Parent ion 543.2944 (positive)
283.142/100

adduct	[2M+Na]+
neutral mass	260.1525
formula	C15H20N2O2
fragments	283.142 C15H20N2NaO2+
instrument	Bruker timsTOF Pro 2
collision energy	60 eV
ccs	237.9
